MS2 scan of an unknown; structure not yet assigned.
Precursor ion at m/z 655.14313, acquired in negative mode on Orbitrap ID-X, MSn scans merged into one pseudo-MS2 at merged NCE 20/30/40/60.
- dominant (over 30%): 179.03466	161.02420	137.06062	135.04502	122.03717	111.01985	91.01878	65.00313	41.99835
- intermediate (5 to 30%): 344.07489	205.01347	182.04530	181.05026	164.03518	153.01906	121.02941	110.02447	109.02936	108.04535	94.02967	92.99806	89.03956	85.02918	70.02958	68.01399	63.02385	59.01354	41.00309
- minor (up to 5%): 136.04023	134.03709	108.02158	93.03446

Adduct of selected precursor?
[M-H]-
Anyone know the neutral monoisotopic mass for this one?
656.1490
Annotated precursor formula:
C30H27N2O15-
Which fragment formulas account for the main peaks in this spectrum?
179.03466 C9H7O4-; 135.04502 C8H7O2-; 91.01878 C6H3O-
Can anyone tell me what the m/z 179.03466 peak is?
C9H7O4-
Which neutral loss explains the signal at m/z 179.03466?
C21H20N2O11
Any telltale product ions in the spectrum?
41.99835 = cyanate
MolecularFormula:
C30H28N2O15
Q: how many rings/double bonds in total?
18
What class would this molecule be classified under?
Nucleosides, nucleotides, and analogues > Pyrimidine nucleosides
Functional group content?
carboxylic acid; ester; phenol; methoxy; benzene ring; pyrimidine
Which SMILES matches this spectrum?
C=C(Oc1cc(C(=O)OCC2OC(n3ccc(=O)[nH]c3=O)C(OC(C)=O)C2OC(=O)c2c(C)cc(O)cc2OC)ccc1O)C(=O)O
